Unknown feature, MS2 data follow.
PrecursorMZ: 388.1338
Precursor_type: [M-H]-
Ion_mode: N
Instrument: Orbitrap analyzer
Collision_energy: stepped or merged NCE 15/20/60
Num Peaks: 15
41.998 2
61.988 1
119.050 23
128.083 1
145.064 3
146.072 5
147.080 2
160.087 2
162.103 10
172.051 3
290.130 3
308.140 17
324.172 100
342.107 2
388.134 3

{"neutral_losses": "O2S (sulfur dioxide) to 324.172", "formula": "C19H23N3O4S", "groups": "amide; methoxy; aniline nitrogen; sulfonamide; benzene ring", "smiles": "c1(C)cc2c(cc1NC(=O)CCc1ccc(OC)cc1)N(C)S(=O)(=O)N2C"}
